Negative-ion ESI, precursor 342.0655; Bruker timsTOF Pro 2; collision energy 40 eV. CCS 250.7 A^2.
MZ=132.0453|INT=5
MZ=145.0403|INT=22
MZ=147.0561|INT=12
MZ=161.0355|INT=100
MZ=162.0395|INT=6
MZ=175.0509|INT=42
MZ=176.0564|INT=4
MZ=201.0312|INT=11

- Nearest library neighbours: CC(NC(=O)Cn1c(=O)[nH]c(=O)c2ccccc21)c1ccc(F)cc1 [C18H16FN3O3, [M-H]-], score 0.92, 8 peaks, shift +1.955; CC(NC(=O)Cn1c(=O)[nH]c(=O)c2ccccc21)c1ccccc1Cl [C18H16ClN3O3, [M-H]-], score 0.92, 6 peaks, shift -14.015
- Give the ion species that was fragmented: [M-H]-
- State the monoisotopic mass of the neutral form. 343.0724
- Formulas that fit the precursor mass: C17H14ClN3O3 (+1.2 ppm), C8H18F4N3O3PS (-4.3 ppm), C17H14ClF4N (-6.7 ppm); 92 CHNOPSFCl formulas within 10 ppm
- What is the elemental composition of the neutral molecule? C17H14ClN3O3
- Assign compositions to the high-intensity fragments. 201.0312 C10H5N2O3-, 175.0509 C9H7N2O2-, 161.0355 C8H5N2O2-, 147.0561 C8H7N2O-, 145.0403 C8H5N2O-
- Proposed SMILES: O=C(Cn1c(=O)[nH]c(=O)c2ccccc21)NCc1ccccc1Cl
